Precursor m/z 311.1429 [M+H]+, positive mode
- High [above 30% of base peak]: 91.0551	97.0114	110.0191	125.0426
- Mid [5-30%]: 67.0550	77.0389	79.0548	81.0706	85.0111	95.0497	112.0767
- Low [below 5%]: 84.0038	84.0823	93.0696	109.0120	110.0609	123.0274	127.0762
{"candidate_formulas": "C15H22N2O3S (+1.6 ppm), C12H20F6O2 (-3.6 ppm), C15H25ClF2S (+7.3 ppm); 37 CHNOPSFCl formulas within 10 ppm", "formula": "C15H22N2O3S", "fragments": "125.0426 C7H9S+; 110.0191 C6H6S+; 97.0114 C5H5S+", "rdbe": "6", "groups": "ester; methoxy; urea; thiophene", "smiles": "CCc1ccc(CNC(=O)NC2CCC(C(=O)OC)C2)s1", "instrument": "Bruker timsTOF Pro 2", "collision_energy": "60 eV", "ccs": "259.0"}
